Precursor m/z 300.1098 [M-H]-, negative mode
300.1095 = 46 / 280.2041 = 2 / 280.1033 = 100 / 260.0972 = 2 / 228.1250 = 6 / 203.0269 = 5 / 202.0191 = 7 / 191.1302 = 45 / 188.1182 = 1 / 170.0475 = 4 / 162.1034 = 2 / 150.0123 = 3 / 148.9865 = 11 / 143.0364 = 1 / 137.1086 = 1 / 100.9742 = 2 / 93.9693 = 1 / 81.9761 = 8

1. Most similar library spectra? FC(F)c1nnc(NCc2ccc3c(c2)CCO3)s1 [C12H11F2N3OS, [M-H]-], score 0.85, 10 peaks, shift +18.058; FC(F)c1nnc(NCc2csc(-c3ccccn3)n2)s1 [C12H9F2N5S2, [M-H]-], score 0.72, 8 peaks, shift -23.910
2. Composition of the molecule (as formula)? C12H17F2N5S
3. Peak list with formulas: 280.1033 C12H15FN5S-, 203.0269 C8H5N5S-, 202.0191 C8H4N5S-
4. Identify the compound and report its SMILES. Cn1cc(CNc2nnc(C(F)F)s2)c(C(C)(C)C)n1
5. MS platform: Bruker timsTOF Pro 2
6. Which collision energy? stepped 20/40/60 eV
7. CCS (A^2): 174.8
